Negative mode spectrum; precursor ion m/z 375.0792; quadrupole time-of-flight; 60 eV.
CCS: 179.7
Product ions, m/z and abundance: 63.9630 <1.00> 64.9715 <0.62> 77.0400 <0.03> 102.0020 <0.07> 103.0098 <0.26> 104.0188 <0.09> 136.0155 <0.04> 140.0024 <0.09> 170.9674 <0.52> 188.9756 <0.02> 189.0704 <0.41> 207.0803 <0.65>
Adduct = [M-H]-
Neutral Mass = 376.0860
Precursor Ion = C15H20ClN2O5S-
Fragments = 207.0803 C7H15N2O3S-, 64.9715 HO2S-, 63.9630 O2S-
Formula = C15H21ClN2O5S
Rdbe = 6
Groups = carboxylic acid; tertiary amine; sulfonamide; benzene ring; morpholine; aryl chloride
Smiles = Cc1c(C(=O)O)cc(Cl)cc1S(=O)(=O)NC(C)CN1CCOCC1
